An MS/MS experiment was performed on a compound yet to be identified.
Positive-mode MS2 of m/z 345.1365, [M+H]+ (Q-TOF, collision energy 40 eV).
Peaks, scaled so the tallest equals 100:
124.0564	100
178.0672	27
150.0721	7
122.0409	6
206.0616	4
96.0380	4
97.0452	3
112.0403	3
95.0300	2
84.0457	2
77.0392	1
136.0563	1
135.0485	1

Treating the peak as [M+H]+ leaves a neutral of 345.1365 - 1.0073 = 344.1292 Da.
Mass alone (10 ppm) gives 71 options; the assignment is C17H17FN4O3, error +2.2 ppm, RDBE 11.
Fragment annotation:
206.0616 C11H9FNO2+, loss of C6H9N3O
178.0672 C10H9FNO+, loss of C7H9N3O2
150.0721 C9H9FN+, loss of C8H9N3O3
124.0564 C7H7FN+, loss of C10H11N3O3
122.0409 C7H5FN+, loss of C10H13N3O3
These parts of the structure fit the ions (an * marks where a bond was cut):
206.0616 *C(=O)C1CC(=O)N(c2ccc(F)cc2)C1
178.0672 *C1CC(=O)N(c2ccc(F)cc2)C1
124.0564 *CN(*)c1ccc(F)cc1
122.0409 *CN(*)c1ccc(F)cc1
Identified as O=C(NCc1nc(C2CC2)no1)C1CC(=O)N(c2ccc(F)cc2)C1 (molecular formula C17H17FN4O3).
Stereochemical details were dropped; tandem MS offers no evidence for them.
